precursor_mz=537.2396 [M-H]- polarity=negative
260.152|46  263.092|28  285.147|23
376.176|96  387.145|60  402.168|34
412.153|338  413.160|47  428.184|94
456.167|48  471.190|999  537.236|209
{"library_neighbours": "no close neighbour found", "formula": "C28H35ClN6O3", "smiles": "COc1c(Nc2ncc(Cl)c(NC3C4C=CC(C4)C3C(N)=O)n2)ccc2c1CCC(N1CCOCC1)CC2", "instrument": "Orbitrap ID-X, MSn scans merged into one pseudo-MS2", "collision_energy": "stepped or merged NCE 20/30/40/60"}
